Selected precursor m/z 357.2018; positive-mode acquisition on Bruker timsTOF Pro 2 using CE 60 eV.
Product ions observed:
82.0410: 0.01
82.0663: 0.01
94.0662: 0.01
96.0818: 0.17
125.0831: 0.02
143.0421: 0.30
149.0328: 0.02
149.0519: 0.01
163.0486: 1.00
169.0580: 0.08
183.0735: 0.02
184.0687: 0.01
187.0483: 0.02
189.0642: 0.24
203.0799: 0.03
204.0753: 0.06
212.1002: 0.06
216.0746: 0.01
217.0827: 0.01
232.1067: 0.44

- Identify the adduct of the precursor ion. [M+H]+
- What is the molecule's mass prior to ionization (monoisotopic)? 356.1936
- Precursor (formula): C16H24F3N6+
- Assign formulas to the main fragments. 232.1067 C10H13F3N3+, 189.0642 C8H8F3N2+, 163.0486 C6H6F3N2+, 143.0421 C6H5F2N2+, 96.0818 C6H10N+
- Which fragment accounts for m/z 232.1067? C10H13F3N3+
- Which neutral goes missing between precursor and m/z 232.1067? C6H11N3
- Anyone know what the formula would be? C16H23F3N6
- How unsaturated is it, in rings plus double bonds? 7
- Which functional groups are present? tertiary amine, piperidine, imidazole, trifluoromethyl
- Can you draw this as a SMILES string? CC(C)(C)n1ncnc1CN1CCCC(c2ncc(C(F)(F)F)[nH]2)C1
